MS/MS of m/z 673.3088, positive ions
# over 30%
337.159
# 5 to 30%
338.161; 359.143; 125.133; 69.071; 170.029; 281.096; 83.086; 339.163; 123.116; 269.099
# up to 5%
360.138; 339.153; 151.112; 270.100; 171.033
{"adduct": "[2M+H]+", "neutral_mass": "336.1508", "formula": "C17H24N2O3S", "fragments": "170.029 C7H8NO2S+; 125.133 C9H17+; 69.071 C5H9+", "groups": "amide, sulfonamide, benzene ring", "smiles": "CC(C)=CC1C(C(=O)NCc2cccc(S(N)(=O)=O)c2)C1(C)C", "name": "2,2-dimethyl-3-(2-methylprop-1-en-1-yl)-N-[(3-sulfamoylphenyl)methyl]cyclopropane-1-carboxamide", "instrument": "Bruker timsTOF Pro 2", "collision_energy": "40 eV", "ccs": "250.5"}
